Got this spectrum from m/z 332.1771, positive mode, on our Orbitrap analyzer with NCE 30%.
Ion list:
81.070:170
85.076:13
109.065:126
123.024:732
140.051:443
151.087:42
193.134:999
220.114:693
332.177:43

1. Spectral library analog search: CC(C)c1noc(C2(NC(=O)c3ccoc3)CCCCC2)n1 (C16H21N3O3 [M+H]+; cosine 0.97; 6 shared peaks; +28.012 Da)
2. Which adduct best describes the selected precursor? [M+H]+
3. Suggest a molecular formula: C18H22FN3O2
4. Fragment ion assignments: 220.114 C13H15FNO+; 193.134 C11H17N2O+; 140.051 C7H7FNO+; 123.024 C7H4FO+; 81.070 C6H9+
5. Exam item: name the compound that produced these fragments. 2-FLUORO-N-{1-[3-(PROPAN-2-YL)-1,2,4-OXADIAZOL-5-YL]CYCLOHEXYL}BENZAMIDE
6. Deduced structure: CC(C)c1noc(C2(NC(=O)c3ccccc3F)CCCCC2)n1
